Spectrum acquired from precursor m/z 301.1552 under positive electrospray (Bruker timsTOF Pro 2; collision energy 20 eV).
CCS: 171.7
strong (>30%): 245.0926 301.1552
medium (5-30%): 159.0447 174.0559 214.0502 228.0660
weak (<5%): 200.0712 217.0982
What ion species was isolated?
[M+H-CH3OH]+
Neutral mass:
332.1736
Write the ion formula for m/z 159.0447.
C10H7O2+
Losses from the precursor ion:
C4H8 (butene) to 245.0926
What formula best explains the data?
C18H24N2O4
Calculate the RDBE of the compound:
8
In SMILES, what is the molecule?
COCc1c(C(=O)N(C)CC(=O)NC(C)(C)C)oc2ccccc12
